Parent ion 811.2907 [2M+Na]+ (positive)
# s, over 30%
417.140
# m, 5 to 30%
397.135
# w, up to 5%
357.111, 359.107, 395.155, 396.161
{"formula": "C20H21F3N2O3", "precursor_ion": "C40H42F6N4NaO6+", "instrument": "Bruker timsTOF Pro 2", "collision_energy": "stepped 20/40/60 eV", "ccs": "253.8"}
